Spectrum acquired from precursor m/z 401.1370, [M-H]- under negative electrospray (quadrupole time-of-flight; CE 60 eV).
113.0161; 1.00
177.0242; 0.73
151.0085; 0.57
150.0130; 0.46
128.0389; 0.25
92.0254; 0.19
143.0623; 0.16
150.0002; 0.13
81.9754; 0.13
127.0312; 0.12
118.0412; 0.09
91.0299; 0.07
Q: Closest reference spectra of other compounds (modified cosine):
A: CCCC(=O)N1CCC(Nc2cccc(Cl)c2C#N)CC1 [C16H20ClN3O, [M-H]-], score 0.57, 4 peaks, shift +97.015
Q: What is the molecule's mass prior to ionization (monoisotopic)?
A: 402.1450
Q: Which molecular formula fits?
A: C16H21F3N6OS
Q: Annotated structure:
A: CC(C(=O)NCC1CC(Nc2ncnc3scnc23)C1)N(C)CC(F)(F)F
